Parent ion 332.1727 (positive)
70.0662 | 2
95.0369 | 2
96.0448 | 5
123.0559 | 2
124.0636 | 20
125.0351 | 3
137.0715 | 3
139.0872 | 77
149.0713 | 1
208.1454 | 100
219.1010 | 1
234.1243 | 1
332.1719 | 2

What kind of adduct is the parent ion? [M+H]+. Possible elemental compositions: C16H21N5O3 (+3.0 ppm), C10H22N9O2P (+6.1 ppm), C11H27F2N5S2 (-6.6 ppm), C13H22F5N3O (-8.7 ppm); 34 CHNOPSFCl formulas within 10 ppm. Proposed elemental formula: C16H21N5O3. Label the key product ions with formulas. 208.1454 C11H18N3O+, 139.0872 C7H11N2O+, 125.0351 C5H5N2O2+, 96.0448 C5H6NO+. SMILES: n1occ(C)c1NC(=O)N1CCC(Oc2cccnc2N(C)C)C1. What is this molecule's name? 3-{[2-(dimethylamino)pyridin-3-yl]oxy}-N-(4-methyl-1,2-oxazol-3-yl)pyrrolidine-1-carboxamide. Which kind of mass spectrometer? Bruker timsTOF Pro 2. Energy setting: 20/40/60 eV combined. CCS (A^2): 171.0.
